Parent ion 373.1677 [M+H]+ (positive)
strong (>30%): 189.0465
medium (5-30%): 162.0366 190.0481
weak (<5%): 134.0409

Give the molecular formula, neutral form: C19H21FN4O3
Note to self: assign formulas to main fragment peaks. 189.0465 C10H6FN2O+
What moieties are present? amide, benzene ring, pyrazole, aryl fluoride
Candidate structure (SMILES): CC(C)(C)OCc1cc(CNC(=O)c2c[nH]nc2-c2ccc(F)cc2)no1
MS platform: Bruker timsTOF Pro 2
Collision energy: 40 eV
CCS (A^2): 271.3
